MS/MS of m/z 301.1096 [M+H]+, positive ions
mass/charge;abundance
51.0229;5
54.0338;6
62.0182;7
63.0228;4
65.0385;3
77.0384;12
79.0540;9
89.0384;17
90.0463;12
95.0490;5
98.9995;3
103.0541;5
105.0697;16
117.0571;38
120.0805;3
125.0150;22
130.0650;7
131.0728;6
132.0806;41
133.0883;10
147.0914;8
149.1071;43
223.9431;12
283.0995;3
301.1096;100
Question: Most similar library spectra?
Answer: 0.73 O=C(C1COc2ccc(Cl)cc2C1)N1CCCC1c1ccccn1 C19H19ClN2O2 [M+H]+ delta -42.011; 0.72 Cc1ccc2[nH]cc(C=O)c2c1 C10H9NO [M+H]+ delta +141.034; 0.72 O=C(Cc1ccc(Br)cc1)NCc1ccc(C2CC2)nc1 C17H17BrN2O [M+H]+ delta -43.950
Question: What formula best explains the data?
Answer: C17H17ClN2O
Question: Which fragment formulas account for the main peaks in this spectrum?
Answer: 149.1071 C9H13N2+, 133.0883 C9H11N+, 132.0806 C9H10N+, 125.0150 C7H6Cl+, 117.0571 C8H7N+, 90.0463 C7H6+, 89.0384 C7H5+, 77.0384 C6H5+
Question: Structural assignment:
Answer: O=C(Cc1ccc(Cl)cc1)NCc1cncc(C2CC2)c1
Question: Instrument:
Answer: Orbitrap ID-X, MSn scans merged into one pseudo-MS2
Question: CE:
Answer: stepped or merged NCE 20/40/45/60
